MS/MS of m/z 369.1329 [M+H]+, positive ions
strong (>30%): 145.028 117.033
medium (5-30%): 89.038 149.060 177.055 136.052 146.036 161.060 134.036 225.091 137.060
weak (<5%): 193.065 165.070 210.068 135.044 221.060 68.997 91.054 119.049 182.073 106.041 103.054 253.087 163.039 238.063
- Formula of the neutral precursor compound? C21H20O6
- Are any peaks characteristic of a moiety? 177.055 = feruloyl acylium
- What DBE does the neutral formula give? 12
- Pathway/superclass/class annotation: Shikimates and Phenylpropanoids / Diarylheptanoids
- Elucidated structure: COc1cc(C=CC(=O)C=C(O)C=Cc2ccc(O)c(OC)c2)ccc1O
- Identify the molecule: (1E,4Z,6E)-5-hydroxy-1,7-bis(4-hydroxy-3-methoxyphenyl)hepta-1,4,6-trien-3-one
- MS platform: Orbitrap ID-X
- Collision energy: NCE 60
